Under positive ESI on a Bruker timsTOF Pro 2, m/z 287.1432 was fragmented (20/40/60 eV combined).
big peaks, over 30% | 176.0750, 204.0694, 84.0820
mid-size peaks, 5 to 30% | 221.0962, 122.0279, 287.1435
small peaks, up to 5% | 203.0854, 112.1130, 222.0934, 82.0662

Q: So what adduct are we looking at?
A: [M+H]+
Q: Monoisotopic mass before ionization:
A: 286.1351
Q: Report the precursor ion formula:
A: C13H23N2O3S+
Q: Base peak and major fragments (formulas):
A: 221.0962 C8H17N2O3S+; 204.0694 C8H14NO3S+; 203.0854 C8H15N2O2S+; 176.0750 C7H14NO2S+; 122.0279 C3H8NO2S+; 112.1130 C7H14N+; 84.0820 C5H10N+
Q: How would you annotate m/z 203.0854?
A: C8H15N2O2S+
Q: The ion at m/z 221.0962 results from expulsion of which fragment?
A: C5H6
Q: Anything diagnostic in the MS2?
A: 84.0820 = tetrahydropyridinium (piperidine type)
Q: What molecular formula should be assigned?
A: C13H22N2O3S
Q: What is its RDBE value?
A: 4
Q: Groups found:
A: amide, sulfonamide, piperidine, alkyne
Q: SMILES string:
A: C1C(C(=O)NC(C)(C)C#C)CCCN1S(=O)(=O)CC
